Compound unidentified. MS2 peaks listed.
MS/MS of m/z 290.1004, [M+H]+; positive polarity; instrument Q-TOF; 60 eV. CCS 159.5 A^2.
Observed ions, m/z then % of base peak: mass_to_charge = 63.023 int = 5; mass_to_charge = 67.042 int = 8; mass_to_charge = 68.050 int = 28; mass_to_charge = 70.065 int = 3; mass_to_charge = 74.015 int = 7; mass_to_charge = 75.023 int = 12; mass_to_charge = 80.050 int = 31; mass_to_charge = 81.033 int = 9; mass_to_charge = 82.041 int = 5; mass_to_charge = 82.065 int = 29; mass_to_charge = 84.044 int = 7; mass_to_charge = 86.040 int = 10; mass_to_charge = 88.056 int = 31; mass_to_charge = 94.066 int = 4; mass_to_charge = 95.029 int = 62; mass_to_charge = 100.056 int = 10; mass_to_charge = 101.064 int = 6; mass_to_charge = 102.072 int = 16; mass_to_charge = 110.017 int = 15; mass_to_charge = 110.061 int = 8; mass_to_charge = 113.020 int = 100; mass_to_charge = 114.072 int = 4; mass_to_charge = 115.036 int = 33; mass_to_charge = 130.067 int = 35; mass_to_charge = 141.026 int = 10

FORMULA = C13H14F3NO3
GROUPS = amide, alcohol, benzene ring, pyrrolidine, aryl fluoride
SMILES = O=C(COc1ccc(F)cc1F)N1CC(F)CC1CO
NAME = 2-(2,4-difluorophenoxy)-1-[(2S,4S)-4-fluoro-2-(hydroxymethyl)pyrrolidin-1-yl]ethan-1-one
